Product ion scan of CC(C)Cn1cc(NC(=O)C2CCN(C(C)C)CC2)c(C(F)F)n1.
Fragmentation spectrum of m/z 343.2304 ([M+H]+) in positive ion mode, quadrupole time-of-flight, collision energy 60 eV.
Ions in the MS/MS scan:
strong (>30%): 122.0975 94.0660
medium (5-30%): 162.0679 [C8H8N3O+] 154.1228 [C9H16NO+] 126.1286 [C8H16N+] 112.0765 [C6H10NO+] 93.0585 84.0818 [C5H10N+] 82.0658 [C5H8N+] 78.0344 77.0396
weak (<5%): 137.1201
Ion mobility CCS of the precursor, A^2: 186.6
